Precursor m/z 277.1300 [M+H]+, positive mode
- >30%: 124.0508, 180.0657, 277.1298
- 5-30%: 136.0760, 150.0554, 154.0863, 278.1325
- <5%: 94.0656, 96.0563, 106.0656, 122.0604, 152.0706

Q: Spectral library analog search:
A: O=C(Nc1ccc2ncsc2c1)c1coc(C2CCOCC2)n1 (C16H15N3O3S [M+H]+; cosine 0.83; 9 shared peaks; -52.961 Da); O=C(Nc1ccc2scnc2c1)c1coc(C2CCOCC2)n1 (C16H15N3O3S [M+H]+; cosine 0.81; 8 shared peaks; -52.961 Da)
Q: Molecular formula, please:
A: C13H16N4O3
Q: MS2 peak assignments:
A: 180.0657 C9H10NO3+; 154.0863 C8H12NO2+; 152.0706 C8H10NO2+; 150.0554 C8H8NO2+; 136.0760 C8H10NO+; 124.0508 C5H6N3O+; 122.0604 C7H8NO+; 94.0656 C6H8N+
Q: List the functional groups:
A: amide; pyrazole
Q: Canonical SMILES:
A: Cn1nccc1NC(=O)c1coc(C2CCOCC2)n1
Q: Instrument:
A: Bruker timsTOF Pro 2
Q: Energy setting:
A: 20/40/60 eV combined
Q: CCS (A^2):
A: 171.0
